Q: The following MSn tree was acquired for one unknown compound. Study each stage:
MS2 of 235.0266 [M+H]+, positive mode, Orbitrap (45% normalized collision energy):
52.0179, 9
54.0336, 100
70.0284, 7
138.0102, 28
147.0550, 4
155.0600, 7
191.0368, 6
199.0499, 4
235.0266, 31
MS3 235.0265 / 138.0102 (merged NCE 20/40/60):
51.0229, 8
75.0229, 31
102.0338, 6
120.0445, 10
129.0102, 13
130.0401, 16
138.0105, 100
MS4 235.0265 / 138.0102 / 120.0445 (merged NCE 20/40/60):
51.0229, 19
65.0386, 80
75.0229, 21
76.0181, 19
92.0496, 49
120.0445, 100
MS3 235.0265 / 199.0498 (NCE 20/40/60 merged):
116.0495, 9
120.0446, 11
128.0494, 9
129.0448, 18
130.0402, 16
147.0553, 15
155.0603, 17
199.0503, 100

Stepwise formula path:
C11H8ClN2O2+, minus ClH gives C11H7N2O2+
1. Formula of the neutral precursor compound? C11H7ClN2O2
2. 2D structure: O=C(O)c1cnc(-c2ccccc2Cl)nc1
3. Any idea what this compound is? 2-(2-CHLOROPHENYL)PYRIMIDINE-5-CARBOXYLIC ACID
